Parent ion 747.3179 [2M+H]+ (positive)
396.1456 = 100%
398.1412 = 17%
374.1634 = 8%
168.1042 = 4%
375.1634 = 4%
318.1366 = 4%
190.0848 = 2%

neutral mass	373.1557
formula	C20H24ClN3O2
smiles	CCC(=O)N1CCCCC1c1nc(C2(c3cccc(Cl)c3)CCC2)no1
instrument	Bruker timsTOF Pro 2
collision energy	40 eV
ccs	253.4
